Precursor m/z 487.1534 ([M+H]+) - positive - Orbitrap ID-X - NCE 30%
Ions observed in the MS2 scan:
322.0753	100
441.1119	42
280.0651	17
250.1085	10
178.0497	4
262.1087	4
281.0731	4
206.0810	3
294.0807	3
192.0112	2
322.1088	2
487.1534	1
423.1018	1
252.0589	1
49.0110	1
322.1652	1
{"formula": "C25H22N6O3S", "smiles": "C(=O)(CSc1nnc2c3cc(-c4ccc(C)cc4)nn3ccn12)Nc1ccccc1C(=O)OCC"}
